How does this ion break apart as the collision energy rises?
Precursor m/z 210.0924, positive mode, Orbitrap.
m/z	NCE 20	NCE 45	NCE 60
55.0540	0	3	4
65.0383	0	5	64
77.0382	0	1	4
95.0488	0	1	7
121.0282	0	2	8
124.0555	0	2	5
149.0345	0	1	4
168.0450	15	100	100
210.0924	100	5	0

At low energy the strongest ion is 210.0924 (C11H13FNO2+), but at high energy 168.0450 (C8H7FNO2+) outgrows it.
1. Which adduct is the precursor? [M+H]+
2. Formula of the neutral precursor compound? C11H12FNO2
3. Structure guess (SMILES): O=C(O)c1ccc(N2CCCC2)c(F)c1
4. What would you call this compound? 3-fluoro-4-pyrrolidinobenzoic acid
